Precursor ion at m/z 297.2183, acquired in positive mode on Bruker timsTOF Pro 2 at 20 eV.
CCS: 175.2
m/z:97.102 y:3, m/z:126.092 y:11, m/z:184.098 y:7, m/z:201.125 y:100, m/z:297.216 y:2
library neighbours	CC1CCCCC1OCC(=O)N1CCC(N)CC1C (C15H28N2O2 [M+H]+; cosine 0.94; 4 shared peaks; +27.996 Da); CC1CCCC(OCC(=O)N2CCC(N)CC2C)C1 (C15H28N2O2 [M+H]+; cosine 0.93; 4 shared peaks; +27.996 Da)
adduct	[M+H]+
formula	C16H28N2O3
fragments	201.125 C9H17N2O3+, 184.098 C9H14NO3+, 126.092 C7H12NO+, 97.102 C7H13+
rdbe	4
smiles	CC1CCCCC1OCC(=O)N1CCC(CC(N)=O)CC1
